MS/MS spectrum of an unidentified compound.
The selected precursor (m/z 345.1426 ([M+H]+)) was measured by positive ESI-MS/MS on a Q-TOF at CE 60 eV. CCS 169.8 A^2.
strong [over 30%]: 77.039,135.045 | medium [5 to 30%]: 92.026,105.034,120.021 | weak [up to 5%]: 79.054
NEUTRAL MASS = 344.1348
PRECURSOR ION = C16H20F3N2O3+
FRAGMENTS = 120.021 C7H4O2+, 92.026 C6H4O+, 79.054 C6H7+, 77.039 C6H5+
DIAGNOSTIC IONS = 77.039 = phenyl
FORMULA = C16H19F3N2O3
RDBE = 7
GROUPS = amide, methoxy, benzene ring, piperidine, trifluoromethyl
SMILES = COc1ccccc1C(=O)N1CC(NC(C)=O)CCC1C(F)(F)F
